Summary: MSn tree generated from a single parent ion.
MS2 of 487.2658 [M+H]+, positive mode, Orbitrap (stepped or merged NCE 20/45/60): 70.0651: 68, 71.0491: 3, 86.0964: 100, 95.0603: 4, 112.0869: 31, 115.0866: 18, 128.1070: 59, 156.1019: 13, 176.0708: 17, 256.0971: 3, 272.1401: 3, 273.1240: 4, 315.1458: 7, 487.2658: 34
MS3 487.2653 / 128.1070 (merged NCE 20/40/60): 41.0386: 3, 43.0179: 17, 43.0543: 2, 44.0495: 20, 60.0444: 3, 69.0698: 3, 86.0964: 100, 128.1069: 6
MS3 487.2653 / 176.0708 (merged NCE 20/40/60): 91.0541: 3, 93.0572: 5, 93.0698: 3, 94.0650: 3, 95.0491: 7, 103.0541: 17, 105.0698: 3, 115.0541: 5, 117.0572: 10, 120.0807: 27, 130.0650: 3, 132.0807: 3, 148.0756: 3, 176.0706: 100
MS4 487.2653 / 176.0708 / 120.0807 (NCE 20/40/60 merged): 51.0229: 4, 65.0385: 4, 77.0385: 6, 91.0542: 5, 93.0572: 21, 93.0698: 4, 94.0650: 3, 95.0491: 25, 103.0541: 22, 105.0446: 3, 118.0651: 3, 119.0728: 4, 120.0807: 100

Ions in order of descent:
C24H35N6O5+, minus C17H21N5O4 gives C7H14NO+
C24H35N6O5+, minus C14H25N5O3 gives C10H10NO2+, minus C2O2 gives C8H10N+
formula	C24H34N6O5
name	Ac-Leu-Arg-AMC
smiles	CC(=O)NC(CC(C)C)C(=O)NC(CCCN=C(N)N)C(=O)Nc1ccc2c(C)cc(=O)oc2c1
